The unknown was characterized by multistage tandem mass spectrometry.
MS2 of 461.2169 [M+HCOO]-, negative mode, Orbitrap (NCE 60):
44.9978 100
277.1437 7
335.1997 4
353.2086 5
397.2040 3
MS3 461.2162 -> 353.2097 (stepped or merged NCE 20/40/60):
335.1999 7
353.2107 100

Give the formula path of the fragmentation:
C25H33O8- -(C2H4O5)-> C23H29O3-
Determine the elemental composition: C24H32O6. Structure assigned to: Arenobufagin. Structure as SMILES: CC12CCC(O)CC1CCC1C2C(O)C(=O)C2(C)C(c3ccc(=O)oc3)CCC12O. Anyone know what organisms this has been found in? Bufotes viridis, Bufo gargarizans and others.
